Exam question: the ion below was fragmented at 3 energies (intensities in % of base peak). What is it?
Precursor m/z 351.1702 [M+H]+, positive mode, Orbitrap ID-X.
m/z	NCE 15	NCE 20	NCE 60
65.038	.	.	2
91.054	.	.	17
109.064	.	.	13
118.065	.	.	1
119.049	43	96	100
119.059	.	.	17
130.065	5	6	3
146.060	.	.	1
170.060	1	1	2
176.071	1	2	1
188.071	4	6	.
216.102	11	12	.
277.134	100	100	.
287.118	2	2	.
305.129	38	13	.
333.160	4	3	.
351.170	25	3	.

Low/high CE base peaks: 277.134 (C18H17N2O+) / 119.049 (C8H7O+).
Fragments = 305.129 C19H17N2O2+, 277.134 C18H17N2O+, 216.102 C13H14NO2+, 119.049 C8H7O+, 91.054 C7H7+
Formula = C21H22N2O3
Class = Benzoic acids and derivatives
Smiles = CCOC(=O)C(Cc1c[nH]c2ccccc12)NC(=O)c1ccc(C)cc1
